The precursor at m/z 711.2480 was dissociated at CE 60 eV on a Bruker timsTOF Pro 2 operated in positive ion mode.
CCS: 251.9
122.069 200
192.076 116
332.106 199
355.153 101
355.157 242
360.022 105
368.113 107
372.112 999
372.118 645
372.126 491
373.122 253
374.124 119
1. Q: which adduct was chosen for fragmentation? [2M+Na]+
2. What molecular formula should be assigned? C17H17FN4O3
3. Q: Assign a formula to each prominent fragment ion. 122.069 C4H9N3Na+
4. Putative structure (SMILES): Cc1nnc(C2CN(C(=O)c3cc4c(C)cc(F)cc4[nH]3)CCO2)o1
5. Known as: 6-fluoro-4-methyl-2-[2-(5-methyl-1,3,4-oxadiazol-2-yl)morpholine-4-carbonyl]-1H-indole
